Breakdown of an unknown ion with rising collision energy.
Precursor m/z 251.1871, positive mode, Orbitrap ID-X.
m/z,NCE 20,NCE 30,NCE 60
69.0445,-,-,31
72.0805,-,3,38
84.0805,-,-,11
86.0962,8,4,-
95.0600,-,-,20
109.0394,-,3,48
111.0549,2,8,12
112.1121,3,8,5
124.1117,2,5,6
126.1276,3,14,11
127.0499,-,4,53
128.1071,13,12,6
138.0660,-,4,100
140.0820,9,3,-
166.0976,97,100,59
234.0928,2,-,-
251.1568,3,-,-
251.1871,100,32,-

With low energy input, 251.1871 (C13H23N4O+) is the prominent product ion; with high energy input, 138.0660 (C6H8N3O+) is.
Which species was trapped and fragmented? [M+H]+
Anyone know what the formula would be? C13H22N4O
Structure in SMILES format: CCN(C(=O)Nc1c(C)nn(CC)c1C)C1CC1
